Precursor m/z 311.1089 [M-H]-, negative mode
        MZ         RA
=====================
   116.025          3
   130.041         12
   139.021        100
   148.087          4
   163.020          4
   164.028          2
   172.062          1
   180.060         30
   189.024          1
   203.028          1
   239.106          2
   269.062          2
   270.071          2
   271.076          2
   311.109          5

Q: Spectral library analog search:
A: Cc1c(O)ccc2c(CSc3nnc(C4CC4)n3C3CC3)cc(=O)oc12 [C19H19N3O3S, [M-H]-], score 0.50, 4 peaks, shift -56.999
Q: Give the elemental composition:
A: C15H16N6S
Q: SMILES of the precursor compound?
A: Cc1nc(Sc2nnc(C3CC3)n2C2CC2)c2cc[nH]c2n1
Q: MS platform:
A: Bruker timsTOF Pro 2
Q: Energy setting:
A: 40 eV
Q: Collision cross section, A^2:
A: 171.2
